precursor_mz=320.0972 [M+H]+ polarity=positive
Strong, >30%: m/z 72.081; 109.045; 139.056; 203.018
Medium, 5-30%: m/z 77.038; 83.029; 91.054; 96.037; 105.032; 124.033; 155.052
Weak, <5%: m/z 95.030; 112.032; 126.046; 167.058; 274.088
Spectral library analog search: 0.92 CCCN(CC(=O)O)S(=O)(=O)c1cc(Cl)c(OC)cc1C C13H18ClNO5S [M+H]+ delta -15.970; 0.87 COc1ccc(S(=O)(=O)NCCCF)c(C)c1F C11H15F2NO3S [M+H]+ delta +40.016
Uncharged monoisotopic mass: 319.0890
Formula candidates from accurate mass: C13H18FNO5S (+3.0 ppm), C14H19F2NOS2 (+7.2 ppm), C14H17N5S2 (-8.2 ppm); 57 CHNOPSFCl formulas within 10 ppm
What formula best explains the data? C13H18FNO5S
Diagnostic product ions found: 109.045 = fluorobenzyl; 77.038 = phenyl
Candidate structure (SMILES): CCCN(CC(=O)O)S(=O)(=O)c1ccc(OC)c(F)c1C
Which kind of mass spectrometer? Bruker timsTOF Pro 2
Which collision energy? 20/40/60 eV combined
Collision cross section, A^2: 163.5
